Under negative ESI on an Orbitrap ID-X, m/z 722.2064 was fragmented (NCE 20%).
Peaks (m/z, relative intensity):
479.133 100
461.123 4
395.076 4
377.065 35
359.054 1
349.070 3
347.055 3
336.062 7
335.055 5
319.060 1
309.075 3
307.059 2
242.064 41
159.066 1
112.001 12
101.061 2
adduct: [M-H]-
formula: C34H36F3NO13
smiles: CCCCC(=O)OCC(=O)C1(O)Cc2c(O)c3c(c(O)c2C(OC2CC(NC(=O)C(F)(F)F)C(O)C(C)O2)C1)C(=O)c1c(OC)cccc1C3=O
name: Valrubicin
